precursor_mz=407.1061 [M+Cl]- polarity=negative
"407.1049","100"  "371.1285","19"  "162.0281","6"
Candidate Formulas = C17H17F5N4 (-1.7 ppm), C16H30ClFO2S2 (+1.9 ppm), C25H16N4 (-2.1 ppm), C12H24N2O11 (-3.5 ppm), C14H18F6N4O (-4.8 ppm); 52 CHNOPSFCl formulas within 5 ppm
Formula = C17H17F5N4
Fragments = 371.1285 C17H16F5N4-; 162.0281 C5H3F3N3-
Class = Piperidines / Benzylpiperidines
Smiles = Fc1ccc(CN2CCC(Nc3ccc(C(F)(F)F)nn3)CC2)cc1F
Instrument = Orbitrap ID-X
Collision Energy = NCE 15/20/60 merged
